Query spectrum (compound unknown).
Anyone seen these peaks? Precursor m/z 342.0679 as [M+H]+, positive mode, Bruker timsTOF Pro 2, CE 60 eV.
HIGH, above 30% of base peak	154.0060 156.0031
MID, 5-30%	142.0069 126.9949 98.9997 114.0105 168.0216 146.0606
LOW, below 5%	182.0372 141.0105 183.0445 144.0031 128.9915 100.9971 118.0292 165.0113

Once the [M+H]+ adduct is accounted for, M = 342.0679 - 1.0073 = 341.0606 Da.
formula_candidates=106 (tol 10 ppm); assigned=C14H16ClN3O3S; error=+1.6 ppm; rdbe=8
Subformula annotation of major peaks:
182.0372 C9H9ClNO+, loss of C5H8N2O2S
168.0216 C8H7ClNO+, loss of C6H10N2O2S
154.0060 C7H5ClNO+, loss of C7H12N2O2S
146.0606 C9H8NO+, loss of C5H9ClN2O2S
142.0069 C4H4N3OS+, loss of C10H13ClO2
141.0105 C7H6ClO+, loss of C7H11N3O2S
126.9949 C6H4ClO+, loss of C8H13N3O2S
114.0105 C5H5ClN+, loss of C9H12N2O3S
98.9997 C5H4Cl+, loss of C9H13N3O3S
Name: 8-chloro-4-[(1,2-dimethyl-1H-imidazol-4-yl)sulfonyl]-2-methyl-3,4-dihydro-2H-1,4-benzoxazine; Formula: C14H16ClN3O3S; SMILES: Cc1nc(S(=O)(=O)N2CC(C)Oc3c(Cl)cccc32)cn1C
